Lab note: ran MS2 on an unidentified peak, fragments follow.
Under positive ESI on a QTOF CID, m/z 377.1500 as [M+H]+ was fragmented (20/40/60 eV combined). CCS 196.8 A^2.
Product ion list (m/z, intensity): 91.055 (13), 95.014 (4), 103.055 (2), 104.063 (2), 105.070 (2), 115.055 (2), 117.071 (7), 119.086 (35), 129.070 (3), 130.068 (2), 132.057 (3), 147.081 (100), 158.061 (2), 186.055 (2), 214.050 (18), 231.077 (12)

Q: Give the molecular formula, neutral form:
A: C22H20N2O4
Q: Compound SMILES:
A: Cc1cccc2c1OCCC2NC(=O)c1cccc(NC(=O)c2ccco2)c1
